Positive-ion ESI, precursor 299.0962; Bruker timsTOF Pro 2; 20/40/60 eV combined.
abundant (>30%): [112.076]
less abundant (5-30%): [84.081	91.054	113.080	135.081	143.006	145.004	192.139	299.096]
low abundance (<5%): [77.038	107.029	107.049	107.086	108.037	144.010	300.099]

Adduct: [M+H]+
Formula: C14H16ClFN2O2
Groups: amide, lactam, benzene ring, aryl fluoride, aryl chloride
Smiles: CN1C(=O)CCCC1C(=O)NCc1ccc(Cl)c(F)c1
